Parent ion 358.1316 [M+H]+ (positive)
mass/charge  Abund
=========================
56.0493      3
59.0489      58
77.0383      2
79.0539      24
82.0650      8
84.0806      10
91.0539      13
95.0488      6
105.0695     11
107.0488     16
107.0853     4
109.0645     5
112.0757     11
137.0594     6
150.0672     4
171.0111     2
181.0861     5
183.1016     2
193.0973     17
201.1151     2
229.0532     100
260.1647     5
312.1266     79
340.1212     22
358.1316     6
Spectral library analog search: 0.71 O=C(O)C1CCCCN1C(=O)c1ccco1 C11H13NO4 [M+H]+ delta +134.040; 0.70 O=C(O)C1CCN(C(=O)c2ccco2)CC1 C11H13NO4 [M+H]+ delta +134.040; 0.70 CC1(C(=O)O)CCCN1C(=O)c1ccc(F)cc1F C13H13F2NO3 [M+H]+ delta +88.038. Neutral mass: 357.1246. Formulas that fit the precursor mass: C16H23NO6S (-0.8 ppm), C16H24Cl2F3N (+1.5 ppm), C9H20F5N5O2S (-4.1 ppm); 34 CHNOPSFCl formulas within 5 ppm. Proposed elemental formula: C16H23NO6S. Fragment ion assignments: 340.1212 C16H22NO5S+; 312.1266 C15H22NO4S+; 229.0532 C10H13O4S+; 79.0539 C6H7+; 59.0489 C3H7O+. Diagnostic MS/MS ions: 84.0806 = tetrahydropyridinium (piperidine type). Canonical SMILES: COCCOc1ccc(S(=O)(=O)N2CCCC(C(=O)O)C2)cc1C. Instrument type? Orbitrap ID-X. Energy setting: stepped or merged NCE 20/30/60.
